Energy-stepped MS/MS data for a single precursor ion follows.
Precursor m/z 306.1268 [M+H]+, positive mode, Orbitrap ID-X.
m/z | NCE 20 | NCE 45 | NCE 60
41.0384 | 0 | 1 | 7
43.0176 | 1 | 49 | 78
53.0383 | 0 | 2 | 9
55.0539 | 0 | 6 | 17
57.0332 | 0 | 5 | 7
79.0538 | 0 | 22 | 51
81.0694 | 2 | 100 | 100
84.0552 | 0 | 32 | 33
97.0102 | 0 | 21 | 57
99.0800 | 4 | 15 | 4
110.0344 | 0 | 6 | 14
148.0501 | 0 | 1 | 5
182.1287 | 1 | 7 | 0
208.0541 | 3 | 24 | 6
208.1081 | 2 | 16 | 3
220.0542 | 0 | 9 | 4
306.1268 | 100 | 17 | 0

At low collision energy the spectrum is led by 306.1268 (C15H20N3O2S+); at high energy, 81.0694 (C6H9+) takes over.
{"fragments": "208.1081 C10H14N3O2+, 208.0541 C9H10N3OS+, 110.0344 C4H4N3O+, 99.0800 C6H11O+, 97.0102 C5H5S+, 84.0552 C3H6N3+, 81.0694 C6H9+, 79.0538 C6H7+", "formula": "C15H19N3O2S", "smiles": "O=C(Cc1ccsc1)Nc1cnn(CC2CCCCO2)c1"}
